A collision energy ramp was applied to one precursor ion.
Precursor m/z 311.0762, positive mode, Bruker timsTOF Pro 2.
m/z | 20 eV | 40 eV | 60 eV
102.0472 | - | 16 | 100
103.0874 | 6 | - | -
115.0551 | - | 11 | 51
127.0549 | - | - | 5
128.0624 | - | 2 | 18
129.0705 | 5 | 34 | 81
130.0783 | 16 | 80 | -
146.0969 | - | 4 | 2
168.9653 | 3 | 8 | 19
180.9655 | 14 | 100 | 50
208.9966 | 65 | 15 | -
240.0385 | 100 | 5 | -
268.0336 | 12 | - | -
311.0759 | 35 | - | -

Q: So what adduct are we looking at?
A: [M+H]+
Q: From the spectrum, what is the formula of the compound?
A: C14H19BrN2O
Q: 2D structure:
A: CC(N)C(=O)N(C)CC1(c2ccc(Br)cc2)CC1
